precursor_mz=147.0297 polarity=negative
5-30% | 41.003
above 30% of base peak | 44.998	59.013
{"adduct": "[M-H]-", "formula": "C5H8O5", "fragments": "59.013 C2H3O2-, 44.998 CHO2-, 41.003 C2HO-", "instrument": "Orbitrap ID-X", "collision_energy": "60% (normalized)"}
